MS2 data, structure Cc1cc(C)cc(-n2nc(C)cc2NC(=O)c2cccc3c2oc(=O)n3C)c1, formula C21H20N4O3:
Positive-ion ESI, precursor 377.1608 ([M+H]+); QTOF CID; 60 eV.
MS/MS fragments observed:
'92.050','11' = C6H6N+;'93.034','5';'120.045','100' = C7H6NO+;'148.040','22' = C8H6NO2+;'161.011','2';'176.035','72' = C9H6NO3+
CCS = 189.3
